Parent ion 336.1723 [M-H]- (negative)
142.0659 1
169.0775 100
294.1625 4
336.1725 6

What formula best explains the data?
C20H23N3O2
Annotated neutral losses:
C2H2O (ketene) to 294.1625
How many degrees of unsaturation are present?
11
Elucidated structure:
CC(=O)NC1(C(=O)Nc2ccc(-c3ccccc3)cn2)CCCCC1
Give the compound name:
1-acetamido-N-(5-phenylpyridin-2-yl)cyclohexane-1-carboxamide
MS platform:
Bruker timsTOF Pro 2
Collision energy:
stepped 20/40/60 eV
Collision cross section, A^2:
193.1
